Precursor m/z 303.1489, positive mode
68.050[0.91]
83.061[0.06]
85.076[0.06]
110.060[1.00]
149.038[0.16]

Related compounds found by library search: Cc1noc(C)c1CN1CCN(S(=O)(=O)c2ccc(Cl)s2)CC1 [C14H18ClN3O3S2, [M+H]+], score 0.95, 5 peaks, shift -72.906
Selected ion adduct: [M+H]+
Which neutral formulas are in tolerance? C12H22N4O3S (+1.2 ppm), C10H19FN8S (-7.0 ppm), C10H21F3N4OS (+9.3 ppm); 31 CHNOPSFCl formulas within 10 ppm
Top-ranked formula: C12H22N4O3S
What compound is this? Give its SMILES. Cc1noc(C)c1CN1CCN(S(=O)(=O)N(C)C)CC1
Which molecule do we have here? 4-[(3,5-dimethyl-1,2-oxazol-4-yl)methyl]-N,N-dimethylpiperazine-1-sulfonamide
MS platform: Bruker timsTOF Pro 2
Which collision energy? 40 eV
Collision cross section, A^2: 165.4
